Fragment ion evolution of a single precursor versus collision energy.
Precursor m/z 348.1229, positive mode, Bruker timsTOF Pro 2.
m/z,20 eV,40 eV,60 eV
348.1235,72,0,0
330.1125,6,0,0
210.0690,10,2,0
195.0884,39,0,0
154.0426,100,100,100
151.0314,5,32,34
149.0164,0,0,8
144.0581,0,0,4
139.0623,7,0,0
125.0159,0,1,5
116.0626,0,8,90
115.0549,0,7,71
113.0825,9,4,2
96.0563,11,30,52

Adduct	[M+H]+
Fragments	210.0690 C11H13ClNO+, 195.0884 C8H11N4O2+, 154.0426 C8H9ClN+, 151.0314 C9H8Cl+, 116.0626 C9H8+, 115.0549 C9H7+, 96.0563 C4H6N3+
Formula	C16H18ClN5O2
Smiles	CN1C(=O)CC(C(=O)NCc2ncn(C)n2)C1c1cccc(Cl)c1
Name	2-(3-chlorophenyl)-1-methyl-N-[(1-methyl-1H-1,2,4-triazol-3-yl)methyl]-5-oxopyrrolidine-3-carboxamide
